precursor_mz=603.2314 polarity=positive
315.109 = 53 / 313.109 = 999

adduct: [2M+Na]+
formula: C14H18N4OS
fragments: 313.109 C14H18N4NaOS+
instrument: Bruker timsTOF Pro 2
collision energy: stepped 20/40/60 eV
ccs: 238.2
